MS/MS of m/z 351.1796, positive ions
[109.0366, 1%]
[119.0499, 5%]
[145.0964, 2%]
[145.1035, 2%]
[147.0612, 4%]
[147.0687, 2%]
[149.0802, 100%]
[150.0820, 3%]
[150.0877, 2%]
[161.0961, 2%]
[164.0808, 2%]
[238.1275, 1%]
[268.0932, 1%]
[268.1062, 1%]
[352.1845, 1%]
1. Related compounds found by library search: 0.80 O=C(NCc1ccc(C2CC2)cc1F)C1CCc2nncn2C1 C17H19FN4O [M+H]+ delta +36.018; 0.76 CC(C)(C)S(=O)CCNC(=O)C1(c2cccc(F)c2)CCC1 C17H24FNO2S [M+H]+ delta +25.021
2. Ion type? [M+Na]+
3. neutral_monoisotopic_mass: 328.1899
4. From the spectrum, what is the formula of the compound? C18H24N4O2
5. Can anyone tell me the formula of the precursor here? C18H24N4NaO2+
6. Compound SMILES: Cc1nnc(CNC(=O)c2ccccc2OC2CCCCC2)n1C
7. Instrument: Bruker timsTOF Pro 2
8. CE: 40 eV
9. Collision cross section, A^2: 189.8
